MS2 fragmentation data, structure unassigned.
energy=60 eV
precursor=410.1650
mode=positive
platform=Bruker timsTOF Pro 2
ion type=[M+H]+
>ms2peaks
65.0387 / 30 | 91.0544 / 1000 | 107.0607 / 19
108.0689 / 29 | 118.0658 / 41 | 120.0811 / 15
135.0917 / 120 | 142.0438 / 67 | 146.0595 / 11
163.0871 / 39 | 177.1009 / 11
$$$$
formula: C21H23N5O2S
groups: amide, thioether, benzene ring
smiles: CC(=O)Nc1ccc(NC(=O)C(C)Sc2nnc(C)n2Cc2ccccc2)cc1
